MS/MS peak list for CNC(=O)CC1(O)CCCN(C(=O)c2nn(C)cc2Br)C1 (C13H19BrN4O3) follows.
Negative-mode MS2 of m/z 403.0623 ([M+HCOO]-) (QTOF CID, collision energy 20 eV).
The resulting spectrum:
78.9197 ... 3, 284.0044 ... 100, 357.0485 ... 10, 357.0576 ... 51
CCS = 179.1
